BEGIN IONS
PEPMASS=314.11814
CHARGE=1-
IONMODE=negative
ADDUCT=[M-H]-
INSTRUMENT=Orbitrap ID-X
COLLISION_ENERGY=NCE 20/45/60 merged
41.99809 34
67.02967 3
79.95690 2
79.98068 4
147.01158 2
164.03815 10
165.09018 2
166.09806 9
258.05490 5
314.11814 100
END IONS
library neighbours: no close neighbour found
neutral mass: 315.1253
formula: C13H21N3O4S
fragments: 258.05490 C9H12N3O4S-; 166.09806 C8H12N3O-; 164.03815 C5H10NO3S-; 79.98068 H2NO2S-; 41.99809 CNO-
groups: amide; sulfonamide; pyrazole
name: 1-tert-butyl-N-(oxane-3-sulfonyl)-1H-pyrazole-4-carboxamide
smiles: CC(C)(C)n1cc(C(=O)NS(=O)(=O)C2CCCOC2)cn1
